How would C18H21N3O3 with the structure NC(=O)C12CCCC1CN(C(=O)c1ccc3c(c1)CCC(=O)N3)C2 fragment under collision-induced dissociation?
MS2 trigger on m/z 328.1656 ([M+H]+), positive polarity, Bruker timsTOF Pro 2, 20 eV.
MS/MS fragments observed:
174.0555;100.0(C10H8NO2+)  283.1449;9.2(C17H19N2O2+)  311.1400;18.2(C18H19N2O3+)  328.1662;46.5(C18H22N3O3+)
